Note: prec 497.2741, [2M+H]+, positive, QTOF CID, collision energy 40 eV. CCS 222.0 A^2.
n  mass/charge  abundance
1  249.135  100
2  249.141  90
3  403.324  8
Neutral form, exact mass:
248.1325
State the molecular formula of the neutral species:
C14H17FN2O
Assign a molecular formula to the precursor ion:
C28H35F2N4O2+
